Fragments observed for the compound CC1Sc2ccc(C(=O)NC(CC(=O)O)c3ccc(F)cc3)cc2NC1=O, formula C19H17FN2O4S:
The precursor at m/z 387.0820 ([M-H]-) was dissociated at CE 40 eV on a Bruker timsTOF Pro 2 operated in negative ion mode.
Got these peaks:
[
- 118.0283	104 "C7H4NO-"
- 121.0452	185 "C8H6F-"
- 124.0229	122 "C6H6NS-"
- 150.0373	303 "C8H8NS-"
- 160.0212	81
- 178.0334	1000 "C9H8NOS-"
- 221.0393	583 "C10H9N2O2S-"
- 327.0610	197 "C17H12FN2O2S-"
]
